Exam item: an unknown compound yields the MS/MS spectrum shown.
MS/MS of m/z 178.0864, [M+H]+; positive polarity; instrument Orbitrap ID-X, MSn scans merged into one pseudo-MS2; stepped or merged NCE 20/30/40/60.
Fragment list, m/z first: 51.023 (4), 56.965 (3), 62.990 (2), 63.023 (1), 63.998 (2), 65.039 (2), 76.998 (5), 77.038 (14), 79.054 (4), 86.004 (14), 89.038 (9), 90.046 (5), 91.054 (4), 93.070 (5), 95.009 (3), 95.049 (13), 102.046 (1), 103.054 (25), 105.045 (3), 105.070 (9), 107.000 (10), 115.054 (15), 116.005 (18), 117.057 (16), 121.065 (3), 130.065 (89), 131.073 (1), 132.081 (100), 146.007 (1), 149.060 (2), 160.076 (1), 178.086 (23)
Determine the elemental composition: C10H11NO2. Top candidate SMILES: O=C(O)C1CNCc2ccccc21.
